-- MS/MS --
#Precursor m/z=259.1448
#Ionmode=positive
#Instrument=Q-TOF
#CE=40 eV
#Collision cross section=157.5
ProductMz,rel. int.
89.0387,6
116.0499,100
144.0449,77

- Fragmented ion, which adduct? [M+H]+
- Which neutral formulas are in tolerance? C10H21F3N2S (-0.9 ppm), C15H18N2O2 (+2.7 ppm), C13H23O3P (-3.7 ppm), C10H18F4N2O (+7.7 ppm); 13 CHNOPSFCl formulas within 10 ppm
- Neutral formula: C15H18N2O2
- Main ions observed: 144.0449 C9H6NO+, 116.0499 C8H6N+
- Structure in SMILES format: CC1OCCN(C(=O)c2cccc3[nH]ccc23)C1C
- Library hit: 4-(2,3-dimethylmorpholine-4-carbonyl)-1H-indole
